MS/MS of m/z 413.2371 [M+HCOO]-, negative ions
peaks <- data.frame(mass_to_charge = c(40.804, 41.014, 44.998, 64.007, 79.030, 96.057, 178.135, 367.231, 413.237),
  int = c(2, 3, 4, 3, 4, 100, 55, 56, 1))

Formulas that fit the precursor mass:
C19H30F2N4O (+0.4 ppm), C14H36N6OS2 (-0.8 ppm), C13H32N6O6 (+1.5 ppm), C14H28N10O2 (-2.1 ppm), C16H37ClN4OS (+3.4 ppm); 16 CHNOPSFCl formulas within 5 ppm
Empirical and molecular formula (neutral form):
C19H30F2N4O
Assign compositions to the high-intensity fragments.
367.231 C19H29F2N4O-, 178.135 C10H16N3-, 96.057 C4H6N3-, 79.030 C4H3N2-, 41.014 CHN2-
Compound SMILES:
Cc1cn(C2CCCCC2)nc1NC(=O)NC(C)C1CCC(F)(F)CC1
Instrument:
Orbitrap ID-X, MSn scans merged into one pseudo-MS2
CE:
NCE 15/20/40/60 merged
